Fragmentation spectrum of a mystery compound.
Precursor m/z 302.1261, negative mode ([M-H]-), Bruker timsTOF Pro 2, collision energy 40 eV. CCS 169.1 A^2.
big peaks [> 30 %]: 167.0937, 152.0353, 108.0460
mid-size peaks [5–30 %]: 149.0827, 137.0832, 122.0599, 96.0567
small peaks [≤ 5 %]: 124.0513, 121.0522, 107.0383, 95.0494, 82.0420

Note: [M-H]- assumed; M = 302.1261 + 1.0073 = 303.1334 Da.
formula_candidates=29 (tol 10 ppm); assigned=C14H17N5O3; error=+0.8 ppm; rdbe=9
Identify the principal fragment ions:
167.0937 C7H11N4O-, loss of C7H5NO2
149.0827 C7H9N4-, loss of C7H7NO3
137.0832 C6H9N4-, loss of C8H7NO3
122.0599 C7H8NO-, loss of C7H8N4O2
108.0460 C6H6NO-, loss of C8H10N4O2
96.0567 C4H6N3-, loss of C10H10N2O3
82.0420 C3H4N3-, loss of C11H12N2O3
Identified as Cc1n[nH]c(C2CN(C(=O)c3cncc(C)c3O)CCO2)n1 (molecular formula C14H17N5O3).
